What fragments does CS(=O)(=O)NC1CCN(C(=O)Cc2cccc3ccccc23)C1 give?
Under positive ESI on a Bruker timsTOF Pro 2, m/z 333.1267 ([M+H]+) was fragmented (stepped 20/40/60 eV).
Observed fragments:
70.065; 0.06 [C4H8N+] / 87.092; 0.03 [C4H11N2+] / 115.055; 0.15 / 141.071; 1.00 [C11H9+] / 165.070; 0.44 / 167.066; 0.03 / 333.127; 0.38 [C17H21N2O3S+]
CCS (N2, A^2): 174.9
